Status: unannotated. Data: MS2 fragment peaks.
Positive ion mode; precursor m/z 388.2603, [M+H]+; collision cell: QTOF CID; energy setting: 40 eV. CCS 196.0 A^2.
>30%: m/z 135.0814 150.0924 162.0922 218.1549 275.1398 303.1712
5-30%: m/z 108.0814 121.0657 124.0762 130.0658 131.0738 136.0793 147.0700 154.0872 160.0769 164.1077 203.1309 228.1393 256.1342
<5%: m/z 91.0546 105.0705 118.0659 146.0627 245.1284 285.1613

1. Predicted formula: C22H33N3O3
2. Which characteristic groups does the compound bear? amide; alcohol; methoxy; secondary amine; tertiary amine; benzene ring; piperidine
3. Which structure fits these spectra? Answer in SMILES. COc1ccccc1C(CNC(=O)C1(C2(O)CNC2)CCC1)N1CCCCC1
